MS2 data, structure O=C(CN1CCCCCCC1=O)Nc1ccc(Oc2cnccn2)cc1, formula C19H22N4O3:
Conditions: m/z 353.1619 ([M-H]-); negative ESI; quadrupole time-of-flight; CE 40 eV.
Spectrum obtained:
+++ above 30% of base peak: [134.0251, 186.0669]
++ 5-30%: [243.0881, 243.0919, 353.1662]
+ below 5%: [106.0322, 107.0375, 133.0436, 226.0633]
CCS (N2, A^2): 195.3
